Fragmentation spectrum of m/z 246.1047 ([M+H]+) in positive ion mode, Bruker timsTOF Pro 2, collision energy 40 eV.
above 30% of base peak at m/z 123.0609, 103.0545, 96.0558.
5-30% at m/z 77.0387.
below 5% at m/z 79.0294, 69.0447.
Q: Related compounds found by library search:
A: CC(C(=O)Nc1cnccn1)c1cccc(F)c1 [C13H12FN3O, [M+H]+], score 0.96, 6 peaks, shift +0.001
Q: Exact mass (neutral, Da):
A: 245.0964
Q: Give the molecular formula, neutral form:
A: C13H12FN3O
Q: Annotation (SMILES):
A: CC(C(=O)Nc1cnccn1)c1ccccc1F
